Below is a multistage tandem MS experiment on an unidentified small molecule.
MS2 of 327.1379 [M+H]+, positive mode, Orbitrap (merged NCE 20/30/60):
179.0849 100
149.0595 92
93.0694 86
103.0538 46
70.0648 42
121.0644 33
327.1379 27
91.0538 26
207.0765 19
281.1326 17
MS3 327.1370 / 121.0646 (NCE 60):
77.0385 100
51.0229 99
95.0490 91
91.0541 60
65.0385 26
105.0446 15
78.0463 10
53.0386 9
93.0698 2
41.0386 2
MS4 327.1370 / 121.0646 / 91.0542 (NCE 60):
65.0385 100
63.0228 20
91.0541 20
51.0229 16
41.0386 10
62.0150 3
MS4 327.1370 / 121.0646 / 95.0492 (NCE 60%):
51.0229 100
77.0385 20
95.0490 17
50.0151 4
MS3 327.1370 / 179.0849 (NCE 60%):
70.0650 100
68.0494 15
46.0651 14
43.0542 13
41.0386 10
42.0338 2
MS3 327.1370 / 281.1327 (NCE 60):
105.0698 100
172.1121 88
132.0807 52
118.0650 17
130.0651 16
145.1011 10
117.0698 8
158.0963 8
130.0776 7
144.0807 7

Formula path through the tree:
C15H23N2O4S+, minus C7H14N2O3S gives C8H9O+, minus CH2O gives C7H7+
C15H23N2O4S+, minus C7H14N2O3S gives C8H9O+, minus C2H2 gives C6H7O+
C15H23N2O4S+, minus C9H8O2 gives C6H15N2O2S+
C15H23N2O4S+, minus CH2O2 gives C14H21N2O2S+
1. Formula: C15H22N2O4S
2. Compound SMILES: CCNS(=O)(=O)C1CCN(C(C(=O)O)c2ccccc2C)C1
